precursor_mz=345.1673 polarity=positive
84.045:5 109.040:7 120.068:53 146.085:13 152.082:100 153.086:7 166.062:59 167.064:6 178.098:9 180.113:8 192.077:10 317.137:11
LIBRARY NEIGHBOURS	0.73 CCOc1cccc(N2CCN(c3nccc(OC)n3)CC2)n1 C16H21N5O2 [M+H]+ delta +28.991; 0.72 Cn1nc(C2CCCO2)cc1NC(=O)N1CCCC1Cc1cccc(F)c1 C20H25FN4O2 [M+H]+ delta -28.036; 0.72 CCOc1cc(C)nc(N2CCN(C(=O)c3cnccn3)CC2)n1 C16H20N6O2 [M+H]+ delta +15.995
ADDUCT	[M+H]+
NEUTRAL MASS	344.1597
CANDIDATE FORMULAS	C16H20N6O3 (+1.0 ppm), C13H24ClF3N4O (+2.8 ppm), C15H24F4O4 (-3.0 ppm), C10H22F2N6O5 (-5.7 ppm), C18H29ClO2S (+6.8 ppm); 58 CHNOPSFCl formulas within 10 ppm
FORMULA	C16H20N6O3
FRAGMENTS	166.062 C7H8N3O2+; 152.082 C7H10N3O+; 120.068 C7H8N2+
SMILES	CCOc1cc(C)nc(N2CCN(c3ccc([N+](=O)[O-])cn3)CC2)n1
INSTRUMENT	Bruker timsTOF Pro 2
COLLISION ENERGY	40 eV
CCS	185.9
